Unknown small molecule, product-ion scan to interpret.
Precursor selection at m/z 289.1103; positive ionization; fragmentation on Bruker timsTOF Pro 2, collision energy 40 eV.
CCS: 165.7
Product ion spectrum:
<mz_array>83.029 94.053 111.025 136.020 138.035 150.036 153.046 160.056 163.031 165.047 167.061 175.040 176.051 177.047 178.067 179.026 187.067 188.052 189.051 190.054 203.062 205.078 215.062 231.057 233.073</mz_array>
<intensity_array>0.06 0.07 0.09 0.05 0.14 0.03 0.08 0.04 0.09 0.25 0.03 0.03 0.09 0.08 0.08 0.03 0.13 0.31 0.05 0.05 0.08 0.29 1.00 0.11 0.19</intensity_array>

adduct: [M+H]+
neutral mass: 288.1023
precursor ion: C14H14FN4O2+
fragments: 205.078 C11H10FN2O+, 188.052 C11H7FNO+, 187.067 C11H8FN2+, 165.047 C8H6FN2O+, 138.035 C7H5FNO+
formula: C14H13FN4O2
rdbe: 10
groups: aniline nitrogen, benzene ring, pyrrolidine, aryl fluoride
smiles: Cc1noc(C2CCN(c3nc4cc(F)ccc4o3)C2)n1
